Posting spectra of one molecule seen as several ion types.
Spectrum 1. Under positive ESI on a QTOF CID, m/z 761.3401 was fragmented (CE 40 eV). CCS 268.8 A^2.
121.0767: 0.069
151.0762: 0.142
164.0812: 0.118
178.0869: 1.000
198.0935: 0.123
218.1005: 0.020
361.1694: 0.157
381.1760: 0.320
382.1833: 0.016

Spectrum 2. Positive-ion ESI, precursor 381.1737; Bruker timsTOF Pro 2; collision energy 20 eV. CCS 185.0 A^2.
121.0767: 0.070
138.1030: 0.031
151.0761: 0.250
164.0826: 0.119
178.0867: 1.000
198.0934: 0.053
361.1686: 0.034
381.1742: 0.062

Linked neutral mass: 380.1664 from 761.3401 as [2M+H]+; 380.1664 from 381.1737 as [M+H]+
FORMULA: C18H22F2N4O3
FRAGMENTS: from the [2M+H]+ precursor, 164.0812 C8H10N3O+
SMILES: c12cn[nH]c1CCC(NC(=O)NCc1cccc(OCC)c1OC(F)F)C2
